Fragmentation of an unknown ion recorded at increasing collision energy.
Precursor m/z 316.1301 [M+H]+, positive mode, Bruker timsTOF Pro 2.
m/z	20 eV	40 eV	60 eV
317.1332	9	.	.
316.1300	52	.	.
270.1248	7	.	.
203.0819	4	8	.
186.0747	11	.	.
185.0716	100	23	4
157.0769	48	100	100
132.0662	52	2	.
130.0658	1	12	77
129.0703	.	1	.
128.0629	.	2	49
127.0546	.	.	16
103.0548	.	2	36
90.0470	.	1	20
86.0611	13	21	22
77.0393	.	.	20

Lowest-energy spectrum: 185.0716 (C11H9N2O+) on top. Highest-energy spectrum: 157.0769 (C10H9N2+) on top.
- For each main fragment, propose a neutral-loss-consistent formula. 185.0716 C11H9N2O+, 157.0769 C10H9N2+, 132.0662 C5H10NO3+, 130.0658 C9H8N+, 103.0548 C8H7+, 90.0470 C7H6+, 86.0611 C4H8NO+, 77.0393 C6H5+
- Based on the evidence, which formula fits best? C16H17N3O4
- Canonical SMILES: O=C(O)C1COCCN1C(=O)Cc1ccc(-n2cccn2)cc1
- Compound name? 4-{2-[4-(1H-pyrazol-1-yl)phenyl]acetyl}morpholine-3-carboxylic acid
